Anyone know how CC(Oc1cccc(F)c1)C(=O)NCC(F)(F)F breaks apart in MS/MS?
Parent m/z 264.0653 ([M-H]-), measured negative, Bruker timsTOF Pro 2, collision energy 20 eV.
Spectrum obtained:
big peaks, over 30%: 111.025 [C6H4FO-] / 192.044
mid-size peaks, 5 to 30%: 68.997 [CF3-] / 152.033 [C5H5F3NO-] / 172.038 / 196.058 [C10H8F2NO-]
small peaks, up to 5%: 176.052 [C10H7FNO-] / 180.026
CCS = 151.7
